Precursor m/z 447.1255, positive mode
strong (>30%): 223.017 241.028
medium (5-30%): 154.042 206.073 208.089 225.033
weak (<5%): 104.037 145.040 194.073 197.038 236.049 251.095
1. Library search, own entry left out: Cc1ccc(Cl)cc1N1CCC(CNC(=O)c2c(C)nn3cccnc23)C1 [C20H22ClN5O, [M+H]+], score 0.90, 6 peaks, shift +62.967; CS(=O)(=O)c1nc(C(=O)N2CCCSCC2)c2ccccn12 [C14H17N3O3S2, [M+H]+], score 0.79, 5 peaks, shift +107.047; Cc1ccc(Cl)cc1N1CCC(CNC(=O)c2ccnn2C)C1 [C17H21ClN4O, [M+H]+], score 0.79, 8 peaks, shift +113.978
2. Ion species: [M+H]+
3. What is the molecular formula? C21H23ClN4O3S
4. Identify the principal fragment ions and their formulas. 225.033 C9H9N2O3S+; 223.017 C9H7N2O3S+; 208.089 C12H15ClN+; 206.073 C12H13ClN+; 197.038 C8H9N2O2S+; 154.042 C8H9ClN+
5. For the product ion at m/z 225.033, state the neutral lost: C12H15ClN2
6. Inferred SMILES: Cc1ccc(Cl)cc1N1CCC(CNC(=O)c2nc(S(C)(=O)=O)n3ccccc23)C1
7. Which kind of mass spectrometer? Orbitrap ID-X
8. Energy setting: NCE 45%
